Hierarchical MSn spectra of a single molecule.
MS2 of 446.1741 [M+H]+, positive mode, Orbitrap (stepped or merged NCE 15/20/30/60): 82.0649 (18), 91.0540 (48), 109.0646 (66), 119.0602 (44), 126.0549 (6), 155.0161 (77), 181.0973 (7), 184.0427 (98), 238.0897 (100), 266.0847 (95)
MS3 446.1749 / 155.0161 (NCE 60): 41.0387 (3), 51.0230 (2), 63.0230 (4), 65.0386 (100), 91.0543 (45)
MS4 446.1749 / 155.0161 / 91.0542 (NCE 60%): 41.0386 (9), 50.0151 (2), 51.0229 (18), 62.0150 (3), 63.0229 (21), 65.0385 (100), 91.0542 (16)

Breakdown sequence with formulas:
C22H28N3O5S+, minus C15H21N3O3 gives C7H7O2S+, minus O2S gives C7H7+
1. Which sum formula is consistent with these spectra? C22H27N3O5S
2. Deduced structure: CCOC(=O)Nc1ccc(NC(=O)C2CCN(S(=O)(=O)c3ccc(C)cc3)CC2)cc1
